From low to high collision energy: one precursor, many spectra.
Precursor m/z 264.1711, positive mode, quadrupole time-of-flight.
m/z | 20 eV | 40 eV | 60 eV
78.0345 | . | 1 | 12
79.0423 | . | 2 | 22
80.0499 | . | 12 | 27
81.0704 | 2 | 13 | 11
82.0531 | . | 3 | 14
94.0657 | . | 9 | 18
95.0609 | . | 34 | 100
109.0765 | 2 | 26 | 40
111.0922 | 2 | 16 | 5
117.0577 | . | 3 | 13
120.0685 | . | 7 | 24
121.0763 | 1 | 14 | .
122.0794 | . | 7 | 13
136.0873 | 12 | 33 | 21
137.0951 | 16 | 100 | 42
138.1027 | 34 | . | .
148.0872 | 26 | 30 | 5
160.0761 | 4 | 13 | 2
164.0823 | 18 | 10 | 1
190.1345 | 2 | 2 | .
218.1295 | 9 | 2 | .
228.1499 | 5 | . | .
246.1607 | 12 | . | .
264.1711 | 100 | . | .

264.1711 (C14H22N3O2+) dominates at low energy and 95.0609 (C5H7N2+) at high energy.
In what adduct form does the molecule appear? [M+H]+. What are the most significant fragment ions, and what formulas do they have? 246.1607 C14H20N3O+, 164.0823 C8H10N3O+, 148.0872 C8H10N3+, 138.1027 C7H12N3+, 136.0873 C7H10N3+, 121.0763 C7H9N2+, 120.0685 C7H8N2+, 109.0765 C6H9N2+. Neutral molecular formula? C14H21N3O2. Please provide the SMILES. Cc1cc(CNC(=O)C(C)(O)C2CCC2)nc(C)n1.
